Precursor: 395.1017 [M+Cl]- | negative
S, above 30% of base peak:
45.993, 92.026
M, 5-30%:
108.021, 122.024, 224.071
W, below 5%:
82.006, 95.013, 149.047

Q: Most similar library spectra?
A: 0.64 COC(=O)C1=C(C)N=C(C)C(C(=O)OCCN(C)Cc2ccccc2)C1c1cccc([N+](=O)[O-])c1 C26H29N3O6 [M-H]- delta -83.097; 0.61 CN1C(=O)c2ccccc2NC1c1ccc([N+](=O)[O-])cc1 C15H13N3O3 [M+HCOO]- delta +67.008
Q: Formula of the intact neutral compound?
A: C18H20N2O6
Q: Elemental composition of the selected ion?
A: C18H20ClN2O6-
Q: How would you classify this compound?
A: Hydropyridines
Q: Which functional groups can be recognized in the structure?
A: ester, methoxy, nitro, benzene ring
Q: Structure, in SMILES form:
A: CCOC(=O)C1=C(C)NC(C)=C(C(=O)OC)C1c1cccc([N+](=O)[O-])c1
Q: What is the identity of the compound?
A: nitrendipine
Q: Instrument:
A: Orbitrap ID-X
Q: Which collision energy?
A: NCE 60
